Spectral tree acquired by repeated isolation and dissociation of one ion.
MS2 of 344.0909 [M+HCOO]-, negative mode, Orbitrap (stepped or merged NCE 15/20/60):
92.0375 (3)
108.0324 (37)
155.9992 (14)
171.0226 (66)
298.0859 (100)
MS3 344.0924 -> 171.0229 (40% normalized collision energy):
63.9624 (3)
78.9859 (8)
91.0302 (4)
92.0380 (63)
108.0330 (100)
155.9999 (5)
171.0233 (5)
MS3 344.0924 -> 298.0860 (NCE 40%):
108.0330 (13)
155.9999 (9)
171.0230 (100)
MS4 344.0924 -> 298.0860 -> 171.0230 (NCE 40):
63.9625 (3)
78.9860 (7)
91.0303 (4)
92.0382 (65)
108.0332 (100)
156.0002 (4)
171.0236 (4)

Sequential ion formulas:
C13H18N3O6S- -(C7H11NO4)-> C6H7N2O2S-
C13H18N3O6S- -(CH2O2)-> C12H16N3O4S- -(C6H9NO2)-> C6H7N2O2S-
{"formula": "C12H17N3O4S", "smiles": "CS(=O)(=O)c1ccc(NC(=O)NC2CCOCC2)cn1", "name": "3-(6-methanesulfonylpyridin-3-yl)-1-(oxan-4-yl)urea"}
